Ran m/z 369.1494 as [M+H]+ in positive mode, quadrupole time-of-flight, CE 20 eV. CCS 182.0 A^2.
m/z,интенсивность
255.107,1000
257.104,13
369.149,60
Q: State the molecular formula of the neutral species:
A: C17H22ClFN4O2
Q: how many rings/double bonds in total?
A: 8
Q: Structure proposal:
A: COCc1noc(C(C)N2CCN(Cc3ccc(F)cc3Cl)CC2)n1
